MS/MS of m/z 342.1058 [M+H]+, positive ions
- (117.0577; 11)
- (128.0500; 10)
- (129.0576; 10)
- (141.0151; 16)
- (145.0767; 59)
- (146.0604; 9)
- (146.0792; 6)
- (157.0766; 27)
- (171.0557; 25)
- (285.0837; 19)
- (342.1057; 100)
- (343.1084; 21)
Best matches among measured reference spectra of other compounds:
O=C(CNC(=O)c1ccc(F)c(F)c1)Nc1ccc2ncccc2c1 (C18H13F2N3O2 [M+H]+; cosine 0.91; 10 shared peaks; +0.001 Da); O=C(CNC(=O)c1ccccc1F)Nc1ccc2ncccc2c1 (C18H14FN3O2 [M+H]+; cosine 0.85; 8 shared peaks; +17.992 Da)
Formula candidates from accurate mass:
C19H17FNO2P (+1.3 ppm), C18H13F2N3O2 (+2.8 ppm), C13H13F6N3O (+6.6 ppm); 81 CHNOPSFCl formulas within 10 ppm
What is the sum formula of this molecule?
C18H13F2N3O2
Assign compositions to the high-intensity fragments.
171.0557 C10H7N2O+; 157.0766 C10H9N2+; 141.0151 C7H3F2O+
What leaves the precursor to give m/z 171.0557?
C8H7F2NO
Assigned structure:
O=C(CNC(=O)c1cc(F)cc(F)c1)Nc1ccc2ncccc2c1
Instrument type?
Bruker timsTOF Pro 2
Which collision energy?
stepped 20/40/60 eV
CCS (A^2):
185.8
